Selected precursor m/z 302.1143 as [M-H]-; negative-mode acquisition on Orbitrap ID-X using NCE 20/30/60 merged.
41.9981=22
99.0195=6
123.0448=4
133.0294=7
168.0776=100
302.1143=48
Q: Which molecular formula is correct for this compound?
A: C15H17N3O4
Q: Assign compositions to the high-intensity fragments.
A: 168.0776 C7H10N3O2-; 133.0294 C8H5O2-; 123.0448 C7H7O2-; 99.0195 C3H3N2O2-; 41.9981 CNO-
Q: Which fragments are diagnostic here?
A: 41.9981 = cyanate
Q: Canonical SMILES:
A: O=C1NC(=O)C2(CCCN(C(=O)Cc3ccc(O)cc3)C2)N1
